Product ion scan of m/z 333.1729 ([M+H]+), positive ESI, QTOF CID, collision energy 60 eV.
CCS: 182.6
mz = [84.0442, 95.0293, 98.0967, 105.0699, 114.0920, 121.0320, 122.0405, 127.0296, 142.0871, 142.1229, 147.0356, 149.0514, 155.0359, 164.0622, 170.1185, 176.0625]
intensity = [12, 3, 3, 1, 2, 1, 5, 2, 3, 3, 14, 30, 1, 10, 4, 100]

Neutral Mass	332.1649
Precursor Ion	C17H22FN4O2+
Fragments	176.0625 C9H7FN3+, 170.1185 C9H16NO2+, 164.0622 C8H7FN3+, 149.0514 C8H6FN2+, 147.0356 C8H4FN2+, 142.0871 C7H12NO2+, 98.0967 C6H12N+, 84.0442 C4H6NO+
Formula	C17H21FN4O2
Smiles	CC1CN(C(=O)CCNc2ncnc3cccc(F)c23)CC(C)O1
